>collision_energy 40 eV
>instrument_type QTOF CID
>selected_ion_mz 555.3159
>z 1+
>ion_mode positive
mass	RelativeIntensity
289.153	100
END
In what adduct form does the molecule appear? [2M+Na]+. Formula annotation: C14H22N2O3. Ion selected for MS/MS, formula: C28H44N4NaO6+. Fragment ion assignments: 289.153 C14H22N2NaO3+.
